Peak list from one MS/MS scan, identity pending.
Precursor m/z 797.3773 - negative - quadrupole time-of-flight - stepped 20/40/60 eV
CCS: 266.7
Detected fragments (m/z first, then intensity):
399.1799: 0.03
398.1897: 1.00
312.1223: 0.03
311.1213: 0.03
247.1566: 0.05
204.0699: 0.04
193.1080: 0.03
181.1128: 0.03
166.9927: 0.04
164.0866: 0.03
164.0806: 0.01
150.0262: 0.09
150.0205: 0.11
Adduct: [2M-H]-
Formula: C17H29N5O4S
Smiles: CC(C)Cn1cc(NC(=O)N2CCCC(S(=O)(=O)N3CCOCC3)C2)cn1
